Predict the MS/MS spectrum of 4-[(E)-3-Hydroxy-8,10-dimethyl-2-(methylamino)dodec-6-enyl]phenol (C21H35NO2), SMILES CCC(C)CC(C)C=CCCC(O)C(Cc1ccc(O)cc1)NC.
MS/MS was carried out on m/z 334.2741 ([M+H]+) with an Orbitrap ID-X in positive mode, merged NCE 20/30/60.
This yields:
#1 55.054 , 7
#2 67.054 , 3
#3 83.085 , 3
#4 95.085 , 3
#5 107.049 , 76
#6 109.101 , 4
#7 121.065 , 3
#8 150.091 , 4
#9 176.107 , 5
#10 210.222 , 5
#11 316.264 , 21
#12 334.274 , 100
